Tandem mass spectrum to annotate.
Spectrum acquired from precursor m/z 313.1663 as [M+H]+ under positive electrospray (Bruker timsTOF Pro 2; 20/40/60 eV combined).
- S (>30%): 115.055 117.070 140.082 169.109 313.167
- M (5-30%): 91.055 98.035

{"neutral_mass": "312.1586", "diagnostic_ions": "91.055 = benzyl/tropylium", "formula": "C17H20N4O2", "rdbe": "10", "smiles": "O=C(C1Cc2ccccc2C1)N1CCCC(c2nc(=O)[nH][nH]2)C1"}
